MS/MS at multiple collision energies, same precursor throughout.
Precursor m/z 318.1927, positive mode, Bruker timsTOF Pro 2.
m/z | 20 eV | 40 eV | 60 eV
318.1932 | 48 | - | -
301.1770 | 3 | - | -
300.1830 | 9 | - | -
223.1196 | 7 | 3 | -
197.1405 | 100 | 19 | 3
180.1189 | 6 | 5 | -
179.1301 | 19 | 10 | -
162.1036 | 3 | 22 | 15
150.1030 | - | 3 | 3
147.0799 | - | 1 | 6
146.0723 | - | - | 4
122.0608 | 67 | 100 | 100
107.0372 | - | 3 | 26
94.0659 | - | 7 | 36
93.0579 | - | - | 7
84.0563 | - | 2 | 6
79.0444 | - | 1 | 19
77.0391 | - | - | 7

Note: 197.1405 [C9H17N4O+] is the top peak at low CE, replaced by 122.0608 [C7H8NO+] once the energy is high.
Adduct: [M+H]+
Formula: C16H23N5O2
Smiles: CCc1[nH]ccc1C(=O)NCC1CC(c2nncn2C)CC1O
